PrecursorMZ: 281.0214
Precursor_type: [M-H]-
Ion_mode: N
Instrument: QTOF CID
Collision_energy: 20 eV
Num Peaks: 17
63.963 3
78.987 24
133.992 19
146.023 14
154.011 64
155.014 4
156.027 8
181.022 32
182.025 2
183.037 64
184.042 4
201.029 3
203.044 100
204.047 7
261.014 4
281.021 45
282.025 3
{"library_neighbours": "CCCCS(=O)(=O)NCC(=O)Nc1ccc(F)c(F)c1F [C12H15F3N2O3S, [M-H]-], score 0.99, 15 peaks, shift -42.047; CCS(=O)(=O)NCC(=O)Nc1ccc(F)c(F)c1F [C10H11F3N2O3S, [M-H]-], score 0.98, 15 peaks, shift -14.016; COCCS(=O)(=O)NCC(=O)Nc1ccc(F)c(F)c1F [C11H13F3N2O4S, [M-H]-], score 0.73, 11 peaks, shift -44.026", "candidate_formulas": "C9H9F3N2O3S (+0.3 ppm), C9H7ClN6O3 (+6.6 ppm), C10H16FO2PS2 (-9.4 ppm); 56 CHNOPSFCl formulas within 10 ppm", "formula": "C9H9F3N2O3S", "fragments": "261.014 C9H7F2N2O3S-, 203.044 C8H6F3N2O-, 183.037 C8H5F2N2O-, 181.022 C8H3F2N2O-, 154.011 C7H2F2NO-, 146.023 C6H3F3N-, 133.992 C3H4NO3S-, 78.987 CH3O2S-", "rdbe": "5", "groups": "amide, sulfonamide, benzene ring, aryl fluoride", "name": "2-methanesulfonamido-N-(2,3,4-trifluorophenyl)acetamide", "smiles": "CS(=O)(=O)NCC(=O)Nc1ccc(F)c(F)c1F"}
